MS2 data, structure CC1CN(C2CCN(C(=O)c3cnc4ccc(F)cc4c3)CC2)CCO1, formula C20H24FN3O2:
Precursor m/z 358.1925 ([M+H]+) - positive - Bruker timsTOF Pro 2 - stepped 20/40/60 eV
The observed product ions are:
119.030[0.03] 126.034[0.04](C9H4N+) 146.041[0.77](C9H5FN+) 154.040[0.02] 174.036[1.00](C10H5FNO+) 176.051[0.03](C10H7FNO+) 257.109[0.14](C15H14FN2O+) 358.194[0.93](C20H25FN3O2+)
Ion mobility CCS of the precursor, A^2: 185.1
